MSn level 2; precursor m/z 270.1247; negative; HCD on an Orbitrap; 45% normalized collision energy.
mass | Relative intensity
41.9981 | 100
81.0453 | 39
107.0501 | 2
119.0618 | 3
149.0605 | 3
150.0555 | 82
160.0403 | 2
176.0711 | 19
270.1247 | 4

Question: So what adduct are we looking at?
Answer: [M-H]-
Question: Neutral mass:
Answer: 271.1321
Question: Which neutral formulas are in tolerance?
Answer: C15H17N3O2 (-0.4 ppm), C12H21ClF3N (+1.9 ppm), C7H21N5O4S (+2.0 ppm), C10H18ClN7 (+2.8 ppm), C12H18FN3O3 (-4.6 ppm); 10 CHNOPSFCl formulas within 5 ppm
Question: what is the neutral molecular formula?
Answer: C15H17N3O2
Question: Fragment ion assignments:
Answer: 150.0555 C8H8NO2-, 81.0453 C4H5N2-, 41.9981 CNO-
Question: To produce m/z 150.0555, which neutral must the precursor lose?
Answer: C7H8N2
Question: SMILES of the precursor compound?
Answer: COc1cccc(C(=O)NC2CCc3nc[nH]c3C2)c1
